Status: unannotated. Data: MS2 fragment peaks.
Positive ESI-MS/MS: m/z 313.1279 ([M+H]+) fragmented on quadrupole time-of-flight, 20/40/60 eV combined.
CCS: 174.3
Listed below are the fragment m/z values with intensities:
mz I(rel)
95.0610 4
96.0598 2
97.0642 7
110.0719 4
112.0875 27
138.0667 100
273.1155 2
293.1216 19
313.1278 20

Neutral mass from [M+H]+: 313.1279 - 1.0073 = 312.1206 Da.
Q: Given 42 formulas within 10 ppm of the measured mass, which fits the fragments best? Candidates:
C12H20F3N2O2P -2.6 ppm, 99%
C14H15F3N4O +2.7 ppm, 97%
C10H22FN4O2PS +6.8 ppm, 99%
C11H19F3N4OS -8.1 ppm, 100%
C9H18F2N6O2S +8.4 ppm, 100%
Candidates C14H15F3N4O and C11H19F3N4OS share identical fragment coverage; final call C14H15F3N4O (+2.7 ppm, RDBE 8).
Peak-by-peak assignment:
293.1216 C14H15F2N4O+, loss of hydrogen fluoride (FH)
138.0667 C6H8N3O+, loss of C8H8F3N
112.0875 C5H10N3+, loss of C9H6F3NO
Cleaved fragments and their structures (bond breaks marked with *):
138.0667 *C(=O)Nc1cc(C)nn1C
112.0875 *Nc1cc(C)nn1C
The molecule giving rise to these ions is Cc1cc(NC(=O)NCC(F)(F)c2ccc(F)cc2)n(C)n1 (C14H15F3N4O).
